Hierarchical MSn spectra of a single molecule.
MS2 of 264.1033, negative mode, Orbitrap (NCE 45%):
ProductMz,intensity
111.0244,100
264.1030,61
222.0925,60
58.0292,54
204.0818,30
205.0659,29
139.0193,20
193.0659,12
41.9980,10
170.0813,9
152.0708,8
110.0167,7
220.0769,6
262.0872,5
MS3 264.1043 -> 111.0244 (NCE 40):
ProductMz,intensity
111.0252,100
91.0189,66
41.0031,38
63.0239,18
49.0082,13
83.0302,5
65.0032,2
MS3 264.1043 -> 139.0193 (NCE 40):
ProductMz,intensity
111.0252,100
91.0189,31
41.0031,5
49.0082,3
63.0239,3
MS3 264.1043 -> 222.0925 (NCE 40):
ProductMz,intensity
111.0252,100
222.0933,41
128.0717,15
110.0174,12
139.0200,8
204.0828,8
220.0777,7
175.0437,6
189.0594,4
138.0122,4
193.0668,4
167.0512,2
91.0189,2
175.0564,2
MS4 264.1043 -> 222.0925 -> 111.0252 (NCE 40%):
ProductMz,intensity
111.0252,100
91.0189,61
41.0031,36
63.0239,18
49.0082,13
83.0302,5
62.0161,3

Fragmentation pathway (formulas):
C14H15FNO3- -(C5H12FNO3)-> C9H3-
C14H15FNO3- -(C2H2O)-> C12H13FNO2- -(C6H9NO)-> C6H4FO-
Ion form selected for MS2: [M-H]-
MolecularFormula: C14H16FNO3
Annotated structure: CC(=O)N1CCC(C(=O)c2cc(F)ccc2O)CC1
